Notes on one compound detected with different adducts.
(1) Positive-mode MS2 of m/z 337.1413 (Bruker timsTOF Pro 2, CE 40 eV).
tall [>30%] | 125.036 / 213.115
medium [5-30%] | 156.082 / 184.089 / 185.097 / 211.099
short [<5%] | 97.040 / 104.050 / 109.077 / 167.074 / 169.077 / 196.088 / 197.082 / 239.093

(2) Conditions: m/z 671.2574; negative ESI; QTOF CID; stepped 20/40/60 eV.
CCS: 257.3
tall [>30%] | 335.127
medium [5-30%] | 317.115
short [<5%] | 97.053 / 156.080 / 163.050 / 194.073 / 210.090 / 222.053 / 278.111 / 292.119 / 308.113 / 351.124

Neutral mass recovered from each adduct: 336.1340 from 337.1413 as [M+H]+; 336.1323 from 671.2574 as [2M-H]-.
- Based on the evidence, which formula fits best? C17H16N6O2
- Write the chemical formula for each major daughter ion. from the [M+H]+ precursor, 213.115 C12H13N4+; 211.099 C12H11N4+; 196.088 C12H10N3+; 184.089 C11H10N3+; 125.036 C5H5N2O2+
- Identify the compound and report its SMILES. c12nnc(-c3ccncc3)cc1CN(C(=O)c1cn(C)c(=O)[nH]1)CC2
